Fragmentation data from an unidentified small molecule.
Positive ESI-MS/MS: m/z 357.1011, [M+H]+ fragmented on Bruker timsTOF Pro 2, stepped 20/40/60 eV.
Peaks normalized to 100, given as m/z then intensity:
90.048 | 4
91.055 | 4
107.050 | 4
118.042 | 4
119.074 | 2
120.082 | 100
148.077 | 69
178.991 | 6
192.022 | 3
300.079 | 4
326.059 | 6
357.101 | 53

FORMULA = C19H17ClN2O3
SMILES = CNC(=O)c1ccc(CN(C)C(=O)c2cc3cc(Cl)ccc3o2)cc1
